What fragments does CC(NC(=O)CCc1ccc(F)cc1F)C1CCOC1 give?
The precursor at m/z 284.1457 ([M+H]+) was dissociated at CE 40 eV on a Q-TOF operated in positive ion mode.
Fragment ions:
79.0551:3 81.0704:5[C6H9+] 99.0809:7[C6H11O+] 101.0390:13[C8H5+] 116.1078:2[C6H14NO+] 121.0452:25[C8H6F+] 127.0357:100[C7H5F2+] 141.0514:98[C8H7F2+]
CCS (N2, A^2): 160.1
